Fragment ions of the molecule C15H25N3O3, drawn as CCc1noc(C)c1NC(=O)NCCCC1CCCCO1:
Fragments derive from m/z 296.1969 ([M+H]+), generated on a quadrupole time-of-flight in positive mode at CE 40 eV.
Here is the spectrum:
strong (>30%): 72.0445 [C3H6NO+] 110.0604 [C6H8NO+] 127.0871 [C6H11N2O+]
medium (5-30%): 67.0543 [C5H7+] 81.0700 [C6H9+] 82.0653 [C5H8N+] 85.0397 [C3H5N2O+] 86.0601 [C4H8NO+] 100.0755 [C5H10NO+] 109.0762 [C6H9N2+] 109.1013 [C8H13+] 152.1079 [C9H14NO+]
